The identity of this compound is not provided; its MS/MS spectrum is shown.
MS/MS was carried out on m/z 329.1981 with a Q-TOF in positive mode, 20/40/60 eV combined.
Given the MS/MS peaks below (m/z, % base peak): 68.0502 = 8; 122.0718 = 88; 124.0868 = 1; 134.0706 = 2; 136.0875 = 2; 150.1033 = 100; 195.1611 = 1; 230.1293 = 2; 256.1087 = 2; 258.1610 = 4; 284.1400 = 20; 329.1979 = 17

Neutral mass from [M+H]+: 329.1981 - 1.0073 = 328.1908 Da.
Filtering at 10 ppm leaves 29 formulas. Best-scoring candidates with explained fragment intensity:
C11H24N10S +0.6 ppm, 100%
C16H29N2O3P -2.3 ppm, 100%
C18H24N4O2 +2.7 ppm, 100%
C13H25ClN8 +5.3 ppm, 100%
Both C18H24N4O2 and C11H24N10S account for the product ions equally. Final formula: C18H24N4O2 (+2.7 ppm, RDBE 9).
Fragment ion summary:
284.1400 C16H18N3O2+, loss of dimethylamine or ethylamine (C2H7N)
258.1610 C15H20N3O+, loss of C3H5NO
150.1033 C8H12N3+, loss of C10H13NO2
122.0718 C6H8N3+, loss of C12H17NO2
Substructure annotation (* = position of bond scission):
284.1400 *C(=O)c1cccc(C)c1OCc1nnc(C2CCC2)n1C
258.1610 *c1cccc(C)c1OCc1nnc(C2CCC2)n1C
150.1033 *Cc1nnc(C2CCC2)n1C
122.0718 *c1nnc(C2CCC2)n1*
The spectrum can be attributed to 2-[(5-cyclobutyl-4-methyl-4H-1,2,4-triazol-3-yl)methoxy]-N-ethyl-3-methylbenzamide, C18H24N4O2, CCNC(=O)c1cccc(C)c1OCc1nnc(C2CCC2)n1C.
